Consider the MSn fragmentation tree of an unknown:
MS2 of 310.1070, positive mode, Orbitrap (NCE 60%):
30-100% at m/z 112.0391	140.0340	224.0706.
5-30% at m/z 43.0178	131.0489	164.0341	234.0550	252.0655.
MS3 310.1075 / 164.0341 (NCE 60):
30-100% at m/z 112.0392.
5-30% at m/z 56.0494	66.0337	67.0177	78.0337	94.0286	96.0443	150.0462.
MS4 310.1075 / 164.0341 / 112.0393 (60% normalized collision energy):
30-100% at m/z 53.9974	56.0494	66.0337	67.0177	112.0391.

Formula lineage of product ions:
C18H16NO4+, minus C10H10O gives C8H6NO3+, minus C3O gives C5H6NO2+
Ionized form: [M+H]+
What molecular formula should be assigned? C18H15NO4
Resolved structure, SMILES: CC(=O)CC(c1ccccc1)c1c(O)c2ncccc2oc1=O
